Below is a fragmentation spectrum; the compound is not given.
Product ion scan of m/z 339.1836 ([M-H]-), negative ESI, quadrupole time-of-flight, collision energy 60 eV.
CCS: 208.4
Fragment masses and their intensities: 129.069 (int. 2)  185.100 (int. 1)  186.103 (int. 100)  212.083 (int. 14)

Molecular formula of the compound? C19H24N4O2. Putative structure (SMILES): CC(=O)N1CCC(C(=O)Nc2cc(-c3cc(C)cc(C)c3)n[nH]2)CC1.
